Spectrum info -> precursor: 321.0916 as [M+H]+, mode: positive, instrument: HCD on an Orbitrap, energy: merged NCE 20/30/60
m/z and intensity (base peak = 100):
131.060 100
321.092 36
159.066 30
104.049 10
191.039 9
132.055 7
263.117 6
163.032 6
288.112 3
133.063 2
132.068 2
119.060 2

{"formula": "C16H12N6S", "smiles": "c1ccc2[nH]c(CSc3n[nH]c4nc5ccccc5n34)nc2c1"}
